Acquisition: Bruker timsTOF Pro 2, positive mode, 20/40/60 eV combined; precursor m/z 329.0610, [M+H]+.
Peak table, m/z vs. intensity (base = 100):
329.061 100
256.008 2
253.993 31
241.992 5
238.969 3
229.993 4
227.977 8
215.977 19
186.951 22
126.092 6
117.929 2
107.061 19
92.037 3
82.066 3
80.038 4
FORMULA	C12H17BrN4O2
GROUPS	methoxy, tertiary amine, aniline nitrogen, morpholine, pyrrolidine, pyrimidine, aryl bromide
SMILES	COc1nc(N2CC3OCCN(C)C3C2)ncc1Br
